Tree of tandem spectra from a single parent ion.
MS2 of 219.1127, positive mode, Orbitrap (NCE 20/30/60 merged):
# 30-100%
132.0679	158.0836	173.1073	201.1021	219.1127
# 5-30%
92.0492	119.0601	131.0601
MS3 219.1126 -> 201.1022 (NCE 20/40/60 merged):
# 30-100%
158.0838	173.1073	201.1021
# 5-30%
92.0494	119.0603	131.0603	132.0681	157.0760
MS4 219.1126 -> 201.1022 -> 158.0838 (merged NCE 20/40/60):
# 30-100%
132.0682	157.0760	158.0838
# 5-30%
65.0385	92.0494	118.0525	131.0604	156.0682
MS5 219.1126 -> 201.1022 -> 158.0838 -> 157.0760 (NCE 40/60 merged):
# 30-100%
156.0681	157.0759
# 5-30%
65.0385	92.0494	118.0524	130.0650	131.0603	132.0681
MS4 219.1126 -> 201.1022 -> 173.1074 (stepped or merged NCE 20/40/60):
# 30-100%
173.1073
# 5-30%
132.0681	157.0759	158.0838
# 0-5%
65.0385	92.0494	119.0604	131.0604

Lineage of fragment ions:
C12H15N2O2+ -(H2O)-> C12H13N2O+ -(C2H3O)-> C10H10N2+ -(H)-> C10H9N2+
C12H15N2O2+ -(H2O)-> C12H13N2O+ -(CO)-> C11H13N2+
1. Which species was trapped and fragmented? [M+H]+
2. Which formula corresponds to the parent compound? C12H14N2O2
3. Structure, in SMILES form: CC(C)(Cc1nc2ccccc2[nH]1)C(=O)O
